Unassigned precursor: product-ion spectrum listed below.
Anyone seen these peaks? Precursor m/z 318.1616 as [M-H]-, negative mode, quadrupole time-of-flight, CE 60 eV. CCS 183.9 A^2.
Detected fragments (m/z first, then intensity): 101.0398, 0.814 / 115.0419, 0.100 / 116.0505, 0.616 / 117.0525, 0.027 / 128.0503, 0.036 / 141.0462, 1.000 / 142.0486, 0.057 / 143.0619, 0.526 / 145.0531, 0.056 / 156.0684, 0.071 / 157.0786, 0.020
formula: C20H21N3O
smiles: CCc1cccc(C)c1NC(=O)Cn1cc(-c2ccccc2)cn1
